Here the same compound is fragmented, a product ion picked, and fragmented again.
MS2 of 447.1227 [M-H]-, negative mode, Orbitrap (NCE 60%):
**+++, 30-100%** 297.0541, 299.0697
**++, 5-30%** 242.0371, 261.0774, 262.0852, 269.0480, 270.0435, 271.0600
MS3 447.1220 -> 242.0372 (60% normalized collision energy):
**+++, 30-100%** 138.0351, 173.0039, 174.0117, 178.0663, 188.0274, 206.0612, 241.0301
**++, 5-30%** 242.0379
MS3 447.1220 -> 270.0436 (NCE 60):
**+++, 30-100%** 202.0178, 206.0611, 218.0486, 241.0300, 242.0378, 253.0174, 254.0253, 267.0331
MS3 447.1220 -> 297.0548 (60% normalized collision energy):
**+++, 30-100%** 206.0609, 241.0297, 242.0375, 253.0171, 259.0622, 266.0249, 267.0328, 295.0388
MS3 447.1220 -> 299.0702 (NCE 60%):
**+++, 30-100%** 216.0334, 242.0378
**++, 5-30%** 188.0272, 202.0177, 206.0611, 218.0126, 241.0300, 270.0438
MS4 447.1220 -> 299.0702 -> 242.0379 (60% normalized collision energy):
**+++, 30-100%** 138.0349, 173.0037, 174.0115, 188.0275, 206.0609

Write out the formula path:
C24H20ClN4O3- -(C10H11NO2)-> C14H9ClN3O-
C24H20ClN4O3- -(C9H10O2)-> C15H10ClN4O-
C24H20ClN4O3- -(C9H8O2)-> C15H12ClN4O-
{"formula": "C24H21ClN4O3", "smiles": "COc1ccccc1CC(=O)N1CCc2c(nc3cc(-c4ccccc4Cl)[nH]n3c2=O)C1"}
